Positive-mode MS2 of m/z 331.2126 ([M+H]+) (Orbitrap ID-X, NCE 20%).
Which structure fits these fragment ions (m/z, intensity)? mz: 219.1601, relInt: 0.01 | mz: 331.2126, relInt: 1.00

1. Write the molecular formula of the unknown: C18H26N4O2
2. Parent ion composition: C18H27N4O2+
3. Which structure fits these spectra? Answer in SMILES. Cc1ncnc(N2CC3CN(C(=O)C4CCOCC4)CC3C2)c1C
